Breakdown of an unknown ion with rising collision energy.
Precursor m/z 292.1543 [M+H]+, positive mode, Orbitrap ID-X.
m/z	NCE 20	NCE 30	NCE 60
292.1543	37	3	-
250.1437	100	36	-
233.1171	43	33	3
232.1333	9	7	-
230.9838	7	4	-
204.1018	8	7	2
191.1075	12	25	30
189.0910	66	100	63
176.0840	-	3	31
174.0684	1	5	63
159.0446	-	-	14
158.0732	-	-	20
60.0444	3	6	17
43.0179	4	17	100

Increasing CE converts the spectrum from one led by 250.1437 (C14H20NO3+) to one led by 43.0179 (C2H3O+).
{"fragments": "250.1437 C14H20NO3+; 233.1171 C14H17O3+; 191.1075 C12H15O2+; 189.0910 C12H13O2+; 176.0840 C11H12O2+; 174.0684 C11H10O2+; 158.0732 C11H10O+; 60.0444 C2H6NO+", "formula": "C16H21NO4", "smiles": "COc1ccc(OC)c2c1CCC(NC(C)=O)(C(C)=O)C2"}
